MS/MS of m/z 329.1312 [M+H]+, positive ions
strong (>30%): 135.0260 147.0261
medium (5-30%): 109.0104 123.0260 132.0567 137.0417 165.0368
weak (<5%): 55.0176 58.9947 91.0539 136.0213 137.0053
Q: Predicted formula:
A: C18H20N2O2S
Q: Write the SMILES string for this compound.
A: CCSc1ccccc1C(=O)N1CC(Oc2ccnc(C)c2)C1
Q: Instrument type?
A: Orbitrap ID-X
Q: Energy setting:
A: NCE 60%
